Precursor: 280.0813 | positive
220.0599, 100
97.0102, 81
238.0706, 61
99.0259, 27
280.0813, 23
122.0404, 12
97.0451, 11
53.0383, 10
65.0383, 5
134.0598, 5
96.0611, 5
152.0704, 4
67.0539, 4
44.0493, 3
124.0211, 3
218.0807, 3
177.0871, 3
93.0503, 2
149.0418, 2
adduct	[M+H-H2O]+
formula	C12H16BNO5S
fragments	238.0706 C10H13BNO3S+, 220.0599 C10H11BNO2S+, 122.0404 C5H5BNO2+, 99.0259 C5H7S+, 97.0451 C4H6BO2+, 97.0102 C5H5S+, 65.0383 C5H5+, 53.0383 C4H5+
name	Vaborbactam
smiles	O=C(O)CC1CCC(NC(=O)Cc2cccs2)B(O)O1
instrument	Orbitrap ID-X
collision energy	merged NCE 20/30/60
